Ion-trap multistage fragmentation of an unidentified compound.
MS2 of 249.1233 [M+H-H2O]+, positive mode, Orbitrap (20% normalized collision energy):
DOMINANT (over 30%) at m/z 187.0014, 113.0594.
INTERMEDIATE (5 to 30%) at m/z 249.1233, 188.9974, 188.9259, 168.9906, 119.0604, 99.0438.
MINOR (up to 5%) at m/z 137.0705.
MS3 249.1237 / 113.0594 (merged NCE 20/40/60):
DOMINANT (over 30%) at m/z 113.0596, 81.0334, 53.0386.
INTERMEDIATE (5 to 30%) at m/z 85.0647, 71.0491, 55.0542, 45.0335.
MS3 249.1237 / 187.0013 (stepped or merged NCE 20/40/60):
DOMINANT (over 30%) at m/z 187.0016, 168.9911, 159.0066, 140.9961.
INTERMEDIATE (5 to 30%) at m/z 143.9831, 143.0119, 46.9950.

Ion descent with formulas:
C13H17N2O3+, minus C7H8N2O gives C6H9O2+
Formula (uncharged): C13H18N2O4
Translate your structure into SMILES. COCC(C)(CC(=O)O)NC(=O)c1cccc(C)n1
